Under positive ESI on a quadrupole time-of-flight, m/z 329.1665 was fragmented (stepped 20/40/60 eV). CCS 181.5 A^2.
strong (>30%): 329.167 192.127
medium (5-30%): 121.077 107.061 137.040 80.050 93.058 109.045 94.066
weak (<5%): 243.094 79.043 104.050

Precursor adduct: [M+H]+
Write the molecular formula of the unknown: C19H21FN2O2
Proposed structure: C1COC(CN(Cc2ccncc2)C(=O)c2ccc(C)cc2F)C1
